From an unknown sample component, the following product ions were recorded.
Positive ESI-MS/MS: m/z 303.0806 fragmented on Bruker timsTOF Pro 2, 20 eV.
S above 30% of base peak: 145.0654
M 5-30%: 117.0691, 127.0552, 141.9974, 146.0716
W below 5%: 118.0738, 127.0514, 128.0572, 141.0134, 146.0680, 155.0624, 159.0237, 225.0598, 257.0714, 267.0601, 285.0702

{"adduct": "[M+H]+", "neutral_mass": "302.0725", "formula": "C15H14N2O3S", "groups": "carboxylic acid; amide; benzene ring; thiazole", "smiles": "c1(C2CC2C(=O)NCc2nc(C(=O)O)cs2)ccccc1"}
